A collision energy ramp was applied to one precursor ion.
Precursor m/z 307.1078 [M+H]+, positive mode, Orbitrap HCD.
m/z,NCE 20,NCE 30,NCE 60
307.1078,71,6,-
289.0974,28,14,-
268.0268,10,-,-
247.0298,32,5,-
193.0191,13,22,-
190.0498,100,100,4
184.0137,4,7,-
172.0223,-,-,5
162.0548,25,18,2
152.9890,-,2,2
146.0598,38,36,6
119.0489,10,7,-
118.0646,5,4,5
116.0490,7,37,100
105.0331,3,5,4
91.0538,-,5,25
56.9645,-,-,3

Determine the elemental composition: C18H14N2O3. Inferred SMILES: CC(=O)c1cccc(NC(=O)c2ncc(-c3ccccc3)o2)c1.
